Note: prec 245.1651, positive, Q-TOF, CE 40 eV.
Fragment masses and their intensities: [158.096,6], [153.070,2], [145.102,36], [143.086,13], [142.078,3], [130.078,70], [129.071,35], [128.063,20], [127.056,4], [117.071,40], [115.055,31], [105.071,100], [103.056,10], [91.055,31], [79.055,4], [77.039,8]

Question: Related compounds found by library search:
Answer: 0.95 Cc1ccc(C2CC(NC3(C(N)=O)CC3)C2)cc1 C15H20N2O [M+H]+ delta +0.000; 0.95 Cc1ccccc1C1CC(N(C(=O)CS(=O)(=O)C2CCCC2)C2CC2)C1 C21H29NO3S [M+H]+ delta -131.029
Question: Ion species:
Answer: [M+H]+
Question: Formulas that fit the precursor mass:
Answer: C15H20N2O (+1.1 ppm), C14H25ClO (-6.4 ppm), C8H17FN8 (+7.4 ppm); 6 CHNOPSFCl formulas within 10 ppm
Question: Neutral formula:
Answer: C15H20N2O
Question: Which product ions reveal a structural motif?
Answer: 91.055 = benzyl/tropylium; 77.039 = phenyl
Question: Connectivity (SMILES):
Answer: Cc1ccccc1C1CC(NC2(C(N)=O)CC2)C1
